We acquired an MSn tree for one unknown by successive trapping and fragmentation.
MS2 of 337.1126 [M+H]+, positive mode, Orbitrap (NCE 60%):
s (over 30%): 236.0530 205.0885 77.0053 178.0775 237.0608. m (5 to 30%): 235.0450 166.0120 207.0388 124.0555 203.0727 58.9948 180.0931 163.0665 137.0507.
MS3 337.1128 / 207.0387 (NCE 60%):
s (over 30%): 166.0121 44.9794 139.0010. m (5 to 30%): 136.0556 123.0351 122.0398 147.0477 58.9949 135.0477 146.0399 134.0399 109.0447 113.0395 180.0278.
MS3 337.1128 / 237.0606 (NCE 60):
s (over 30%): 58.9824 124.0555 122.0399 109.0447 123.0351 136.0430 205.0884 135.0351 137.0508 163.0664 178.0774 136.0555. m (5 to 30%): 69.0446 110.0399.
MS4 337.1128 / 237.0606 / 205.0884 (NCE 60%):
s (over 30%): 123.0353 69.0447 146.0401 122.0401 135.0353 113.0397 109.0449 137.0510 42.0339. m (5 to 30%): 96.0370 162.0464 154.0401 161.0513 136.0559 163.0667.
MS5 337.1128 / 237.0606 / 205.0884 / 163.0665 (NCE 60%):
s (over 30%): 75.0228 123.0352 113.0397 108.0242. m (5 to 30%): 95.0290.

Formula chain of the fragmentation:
C15H18FN4O2S+, minus C5H8O2 gives C10H10FN4S+, minus S gives C10H10FN4+, minus CH2N2 gives C9H8FN2+
Elemental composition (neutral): C15H17FN4O2S. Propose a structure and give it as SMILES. CCOC(=O)C(C)Sc1nnc2n1CCN2c1ccc(F)cc1.
